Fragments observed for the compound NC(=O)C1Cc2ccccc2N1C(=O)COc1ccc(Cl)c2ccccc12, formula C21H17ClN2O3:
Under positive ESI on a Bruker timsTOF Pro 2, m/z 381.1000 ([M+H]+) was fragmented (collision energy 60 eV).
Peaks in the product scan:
[91.055,70] <C7H7+>
[103.055,47] <C8H7+>
[117.058,132] <C8H7N+>
[118.065,634] <C8H8N+>
[127.054,87] <C10H7+>
[128.063,281] <C10H8+>
[130.065,533] <C9H8N+>
[149.016,65] <C9H6Cl+>
[155.050,399] <C11H7O+>
[156.057,999]
[163.029,27]
[191.026,46] <C11H8ClO+>
